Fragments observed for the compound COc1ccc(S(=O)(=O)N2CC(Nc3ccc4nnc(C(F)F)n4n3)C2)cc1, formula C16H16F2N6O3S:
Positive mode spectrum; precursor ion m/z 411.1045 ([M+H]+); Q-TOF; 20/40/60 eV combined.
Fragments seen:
411.106 100
212.075 56
171.012 22
107.051 18
106.053 18
123.042 12
77.039 10
171.048 6
184.056 6
137.051 6
151.042 5
92.026 5
192.068 4
224.075 4
Collision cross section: 197.4
